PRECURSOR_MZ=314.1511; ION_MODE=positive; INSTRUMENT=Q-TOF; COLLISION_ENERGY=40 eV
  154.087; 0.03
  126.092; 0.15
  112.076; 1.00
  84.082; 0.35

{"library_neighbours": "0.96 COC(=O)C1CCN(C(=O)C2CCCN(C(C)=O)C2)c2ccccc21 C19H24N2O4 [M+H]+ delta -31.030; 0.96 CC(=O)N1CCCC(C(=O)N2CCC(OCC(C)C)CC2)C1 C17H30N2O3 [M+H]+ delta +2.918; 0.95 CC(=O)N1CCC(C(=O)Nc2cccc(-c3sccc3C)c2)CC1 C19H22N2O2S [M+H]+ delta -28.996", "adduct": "[M+H]+", "formula": "C17H19N3O3", "smiles": "CC(=O)N1CCCC(c2nc(-c3ccc4c(c3)CCO4)no2)C1"}
